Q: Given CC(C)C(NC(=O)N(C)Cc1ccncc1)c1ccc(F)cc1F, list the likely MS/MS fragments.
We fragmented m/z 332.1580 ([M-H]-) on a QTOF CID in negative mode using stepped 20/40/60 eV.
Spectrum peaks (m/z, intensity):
73.0084 5 C6H-, 78.0352 42 C5H4N-, 93.0145 100 C6H2F-, 113.0212 69 C6H3F2-, 131.0497 36, 146.0721 17 C8H8N3-, 165.0719 31, 167.0175 19, 190.0675 13 C11H9FNO-, 191.0764 10 C11H10FNO-, 192.0830 84 C11H11FNO-, 202.0665 11, 210.0737 11 C11H10F2NO-, 218.1290 6 C12H16N3O-, 312.1526 71 C18H19FN3O-, 332.1584 24 C18H20F2N3O-
Collision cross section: 179.0
